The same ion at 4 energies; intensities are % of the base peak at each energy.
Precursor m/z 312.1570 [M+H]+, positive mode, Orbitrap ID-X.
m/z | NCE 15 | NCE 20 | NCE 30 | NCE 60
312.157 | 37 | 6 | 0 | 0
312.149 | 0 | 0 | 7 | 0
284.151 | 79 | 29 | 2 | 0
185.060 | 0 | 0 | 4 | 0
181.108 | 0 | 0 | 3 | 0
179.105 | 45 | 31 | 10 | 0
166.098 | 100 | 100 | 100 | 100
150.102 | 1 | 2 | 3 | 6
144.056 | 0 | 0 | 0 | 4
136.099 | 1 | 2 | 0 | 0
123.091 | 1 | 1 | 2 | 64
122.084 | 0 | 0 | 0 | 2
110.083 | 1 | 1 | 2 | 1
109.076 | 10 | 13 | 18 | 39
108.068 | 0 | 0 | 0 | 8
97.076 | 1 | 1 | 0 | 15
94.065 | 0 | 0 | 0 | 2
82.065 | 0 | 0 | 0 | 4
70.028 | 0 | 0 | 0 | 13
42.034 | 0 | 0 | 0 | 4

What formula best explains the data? C15H17N7O. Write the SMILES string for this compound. Cc1cc(C)n(CCNC(=O)c2nnn(-c3ccccc3)n2)n1.
